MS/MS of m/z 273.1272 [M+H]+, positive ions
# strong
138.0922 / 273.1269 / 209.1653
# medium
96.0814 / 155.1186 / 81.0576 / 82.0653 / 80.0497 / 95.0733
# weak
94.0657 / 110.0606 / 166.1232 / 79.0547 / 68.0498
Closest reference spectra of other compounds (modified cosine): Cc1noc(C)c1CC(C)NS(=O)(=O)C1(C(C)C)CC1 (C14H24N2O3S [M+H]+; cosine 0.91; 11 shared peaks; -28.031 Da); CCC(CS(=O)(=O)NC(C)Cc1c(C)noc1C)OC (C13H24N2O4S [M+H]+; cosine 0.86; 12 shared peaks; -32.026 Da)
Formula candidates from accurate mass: C12H20N2O3S (+1.7 ppm), C9H21FN2O4S (-2.5 ppm), C8H19F2N4O2P (-5.3 ppm); 26 CHNOPSFCl formulas within 10 ppm
Which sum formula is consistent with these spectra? C12H20N2O3S
Which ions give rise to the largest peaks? 155.1186 C8H15N2O+; 138.0922 C8H12NO+; 96.0814 C6H10N+
Substructures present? sulfonamide
Annotation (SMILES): Cc1noc(C)c1CC(C)NS(=O)(=O)C1CCC1
Which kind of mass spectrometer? Bruker timsTOF Pro 2
Energy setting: 20/40/60 eV combined
CCS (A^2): 157.4
